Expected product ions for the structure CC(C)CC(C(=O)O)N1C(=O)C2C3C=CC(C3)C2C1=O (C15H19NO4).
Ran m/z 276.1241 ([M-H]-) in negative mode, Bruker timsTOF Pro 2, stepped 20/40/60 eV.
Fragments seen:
Ion m/z:
276.1254 232.1344 210.0776 204.1397 166.0872 165.0796 162.0565 149.0610 148.0531 138.0927 137.0850 123.0332 119.0501 109.0172 96.0092 82.0662
intensity:
68 77 30 2 24 2 36 3 5 4 3 3 5 100 32 3
label:
[C15H18NO4-] [C14H18NO2-] [C10H12NO4-] [C13H18NO-] [C9H12NO2-] [C9H11NO2-] [C9H8NO2-] [C9H9O2-] [C9H8O2-] [C8H12NO-] [C8H11NO-] [C6H5NO2-] [C8H7O-] [C5H3NO2-] [C4H2NO2-] [C5H8N-]
